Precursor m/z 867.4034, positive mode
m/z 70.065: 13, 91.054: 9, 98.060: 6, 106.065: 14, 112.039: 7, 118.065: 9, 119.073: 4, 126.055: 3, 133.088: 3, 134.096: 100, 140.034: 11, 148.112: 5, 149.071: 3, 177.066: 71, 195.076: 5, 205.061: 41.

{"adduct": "[M+H]+", "formula": "C45H54N8O10", "fragments": "134.096 C9H12N+; 118.065 C8H8N+; 70.065 C4H8N+", "class": "Depsipeptides", "smiles": "CCC1NC(=O)C(NC(=O)c2ncccc2O)C(C)OC(=O)C(c2ccccc2)NC(=O)C2CC(=O)CCN2C(=O)C(Cc2ccc(N(C)C)cc2)N(C)C(=O)C2CCCN2C1=O", "name": "Pristinamycin IA", "reported_from": "Streptomyces pristinaespiralis, Streptomyces virginiae", "instrument": "Orbitrap ID-X", "collision_energy": "NCE 60"}
